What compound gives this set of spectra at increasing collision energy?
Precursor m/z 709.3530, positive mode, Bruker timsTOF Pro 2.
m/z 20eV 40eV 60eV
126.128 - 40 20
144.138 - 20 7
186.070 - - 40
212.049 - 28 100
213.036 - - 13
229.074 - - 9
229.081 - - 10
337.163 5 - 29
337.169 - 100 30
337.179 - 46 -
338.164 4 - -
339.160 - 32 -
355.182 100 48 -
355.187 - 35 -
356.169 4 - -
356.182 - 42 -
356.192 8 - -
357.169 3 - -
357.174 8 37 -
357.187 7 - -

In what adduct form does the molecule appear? [2M+H]+. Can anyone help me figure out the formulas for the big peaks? 337.169 C16H25N4O2S+, 212.049 C8H10N3O2S+, 186.070 C7H12N3OS+, 144.138 C8H18NO+, 126.128 C8H16N+. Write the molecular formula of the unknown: C16H26N4O3S. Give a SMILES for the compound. O=C(NCC1(O)CCCCCC1)Nc1nnc(C2CCOCC2)s1.
